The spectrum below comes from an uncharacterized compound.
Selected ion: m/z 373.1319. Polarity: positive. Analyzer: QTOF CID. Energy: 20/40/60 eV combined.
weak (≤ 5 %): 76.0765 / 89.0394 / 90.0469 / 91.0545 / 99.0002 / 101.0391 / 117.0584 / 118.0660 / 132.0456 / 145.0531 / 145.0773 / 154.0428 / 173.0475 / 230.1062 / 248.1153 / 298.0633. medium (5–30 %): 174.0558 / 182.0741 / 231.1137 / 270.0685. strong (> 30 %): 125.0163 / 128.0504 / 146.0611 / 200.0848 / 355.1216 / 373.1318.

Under [M+H]+, neutral M equals 373.1319 - 1.0073 = 372.1246 Da.
Elemental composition C20H21ClN2O3 (+1.5 ppm, RDBE 11), picked from 114 formulas within 10 ppm.
Identify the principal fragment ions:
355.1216 C20H20ClN2O2+, loss of water (H2O)
200.0848 C10H15ClNO+, loss of C10H7NO2
146.0611 C9H8NO+, loss of C11H14ClNO2
128.0504 C9H6N+, loss of C11H16ClNO3
125.0163 C7H6Cl+, loss of C13H16N2O3; chlorobenzyl
Name: N-[(3-chlorophenyl)methyl]-N-(3-hydroxypropyl)-2-(2-oxo-2,3-dihydro-1H-indol-3-yl)acetamide; Formula: C20H21ClN2O3; SMILES: O=C1Nc2ccccc2C1CC(=O)N(CCCO)Cc1cccc(Cl)c1
